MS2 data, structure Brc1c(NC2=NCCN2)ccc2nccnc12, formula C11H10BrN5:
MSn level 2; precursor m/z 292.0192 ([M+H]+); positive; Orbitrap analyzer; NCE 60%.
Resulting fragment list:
m/z, Intensität, Zuordnung
44.050, 41, C2H6N+
144.056, 8, C8H6N3+
156.056, 16, 
158.071, 15, 
170.072, 14, 
171.067, 15, C9H7N4+
212.093, 100, C11H10N5+
248.977, 19, C9H6BrN4+
